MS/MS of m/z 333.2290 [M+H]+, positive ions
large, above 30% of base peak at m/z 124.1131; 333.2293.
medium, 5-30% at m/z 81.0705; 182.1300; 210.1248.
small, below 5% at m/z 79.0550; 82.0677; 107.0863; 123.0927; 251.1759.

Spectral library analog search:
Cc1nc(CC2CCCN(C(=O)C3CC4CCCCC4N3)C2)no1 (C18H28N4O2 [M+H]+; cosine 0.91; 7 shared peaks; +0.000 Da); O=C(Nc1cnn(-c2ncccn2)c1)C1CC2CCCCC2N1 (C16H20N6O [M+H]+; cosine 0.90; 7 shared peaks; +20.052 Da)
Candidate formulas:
C18H28N4O2 (+1.5 ppm), C11H25FN10O (+6.1 ppm), C13H26F2N8 (-9.4 ppm), C18H33FO2S (+9.6 ppm); 15 CHNOPSFCl formulas within 10 ppm
Composition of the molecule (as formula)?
C18H28N4O2
What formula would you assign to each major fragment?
182.1300 C9H16N3O+; 124.1131 C8H14N+; 81.0705 C6H9+
Give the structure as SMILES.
Cn1cc(C2(C)CN(C(=O)C3CC4CCCCC4N3)CCO2)cn1
MS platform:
Bruker timsTOF Pro 2
CE:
20/40/60 eV combined
CCS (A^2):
178.1
